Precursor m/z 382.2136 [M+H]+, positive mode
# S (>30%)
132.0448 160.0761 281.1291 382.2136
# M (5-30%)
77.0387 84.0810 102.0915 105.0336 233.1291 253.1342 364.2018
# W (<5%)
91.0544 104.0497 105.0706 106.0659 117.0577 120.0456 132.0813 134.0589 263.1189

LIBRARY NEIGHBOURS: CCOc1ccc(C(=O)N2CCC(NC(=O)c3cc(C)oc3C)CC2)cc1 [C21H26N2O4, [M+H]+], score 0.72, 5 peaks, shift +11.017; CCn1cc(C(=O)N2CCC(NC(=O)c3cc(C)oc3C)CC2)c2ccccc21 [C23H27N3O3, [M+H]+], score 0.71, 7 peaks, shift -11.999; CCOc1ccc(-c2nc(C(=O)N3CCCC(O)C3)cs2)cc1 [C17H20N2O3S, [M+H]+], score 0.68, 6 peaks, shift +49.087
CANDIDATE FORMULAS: C22H27N3O3 (+2.8 ppm), C17H28ClN7O (+5.1 ppm), C19H28F5NO (-7.3 ppm), C15H32FN5OS2 (+8.1 ppm), C15H32N3O6P (+9.1 ppm); 49 CHNOPSFCl formulas within 10 ppm
FORMULA: C22H27N3O3
PRECURSOR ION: C22H28N3O3+
DIAGNOSTIC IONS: 105.0336 = benzoyl; 77.0387 = phenyl
SMILES: Cc1cccc(NC(=O)CNc2ccccc2C(=O)N2CCCC2CO)c1C
INSTRUMENT: Bruker timsTOF Pro 2
COLLISION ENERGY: 20/40/60 eV combined
CCS: 195.6
